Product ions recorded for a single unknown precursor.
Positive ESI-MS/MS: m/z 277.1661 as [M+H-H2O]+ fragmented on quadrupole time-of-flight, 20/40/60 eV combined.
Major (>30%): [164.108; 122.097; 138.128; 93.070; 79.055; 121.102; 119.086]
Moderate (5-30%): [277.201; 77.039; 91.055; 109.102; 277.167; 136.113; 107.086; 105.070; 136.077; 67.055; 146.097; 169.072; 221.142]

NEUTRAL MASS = 294.1692
FORMULA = C14H22N4O3
RDBE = 6
SMILES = Cc1nonc1CNC(=O)N1CCC2(O)CCCCC2C1
NAME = 4a-hydroxy-N-[(4-methyl-1,2,5-oxadiazol-3-yl)methyl]-decahydroisoquinoline-2-carboxamide
